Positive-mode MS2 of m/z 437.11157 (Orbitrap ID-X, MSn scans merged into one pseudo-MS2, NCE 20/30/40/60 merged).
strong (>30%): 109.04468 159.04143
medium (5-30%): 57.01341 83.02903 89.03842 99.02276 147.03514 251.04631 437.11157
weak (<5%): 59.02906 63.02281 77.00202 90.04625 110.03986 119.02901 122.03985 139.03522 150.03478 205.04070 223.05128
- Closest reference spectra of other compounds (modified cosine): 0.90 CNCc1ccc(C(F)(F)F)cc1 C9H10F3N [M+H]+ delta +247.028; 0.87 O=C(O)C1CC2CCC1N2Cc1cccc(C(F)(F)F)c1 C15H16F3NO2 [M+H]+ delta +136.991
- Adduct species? [M+H]+
- Chemical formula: C21H16F4N2O4
- Which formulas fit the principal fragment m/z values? 159.04143 C8H6F3+; 109.04468 C7H6F+; 89.03842 C7H5+
- Mass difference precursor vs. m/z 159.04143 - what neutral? C13H11FN2O4
- What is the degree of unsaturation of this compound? 13
- Candidate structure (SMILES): CCOC(=O)c1nn(-c2ccc(F)cc2)c(=O)cc1OCc1cccc(C(F)(F)F)c1
